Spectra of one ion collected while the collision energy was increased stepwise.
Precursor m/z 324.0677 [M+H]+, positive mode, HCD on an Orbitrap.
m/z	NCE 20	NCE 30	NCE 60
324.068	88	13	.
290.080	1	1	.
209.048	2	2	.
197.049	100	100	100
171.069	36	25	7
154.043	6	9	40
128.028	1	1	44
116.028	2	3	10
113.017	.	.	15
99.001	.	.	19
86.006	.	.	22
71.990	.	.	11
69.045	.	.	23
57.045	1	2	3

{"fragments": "197.049 C7H9N4OS+, 171.069 C6H11N4S+, 154.043 C6H8N3S+, 128.028 C4H6N3S+, 113.017 C4H5N2S+, 99.001 C3H3N2S+, 69.045 C3H5N2+", "formula": "C13H14ClN5OS", "smiles": "Cc1nnc(N2CC(NC(=O)Nc3cccc(Cl)c3)C2)s1", "name": "1-(3-Chlorophenyl)-3-[1-(5-methyl-1,3,4-thiadiazol-2-yl)azetidin-3-yl]urea"}
